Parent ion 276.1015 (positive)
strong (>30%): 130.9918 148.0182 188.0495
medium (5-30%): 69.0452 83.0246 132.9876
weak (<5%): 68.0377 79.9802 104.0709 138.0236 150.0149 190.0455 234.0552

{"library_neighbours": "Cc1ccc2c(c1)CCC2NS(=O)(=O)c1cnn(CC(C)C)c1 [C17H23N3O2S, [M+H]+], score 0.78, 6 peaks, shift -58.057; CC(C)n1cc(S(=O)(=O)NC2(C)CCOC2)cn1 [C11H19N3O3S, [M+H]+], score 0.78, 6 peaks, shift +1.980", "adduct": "[M+H]+", "candidate_formulas": "C10H17N3O4S (+0.9 ppm), C18H13NO2 (-1.5 ppm), C13H13F4NO (+3.3 ppm), C6H16F2N5O3P (-6.0 ppm); 35 CHNOPSFCl formulas within 10 ppm", "formula": "C10H17N3O4S", "precursor_ion": "C10H18N3O4S+", "fragments": "234.0552 C7H12N3O4S+, 188.0495 C6H10N3O2S+, 148.0182 C3H6N3O2S+, 130.9918 C3H3N2O2S+, 79.9802 H2NO2S+, 69.0452 C3H5N2+", "neutral_losses": "C3H6 (propene) to 234.0552", "name": "2-methyl-2-[1-(propan-2-yl)-1H-pyrazole-4-sulfonamido]propanoic acid", "smiles": "CC(C)n1cc(S(=O)(=O)NC(C)(C)C(=O)O)cn1", "instrument": "Bruker timsTOF Pro 2", "collision_energy": "40 eV", "ccs": "162.2"}
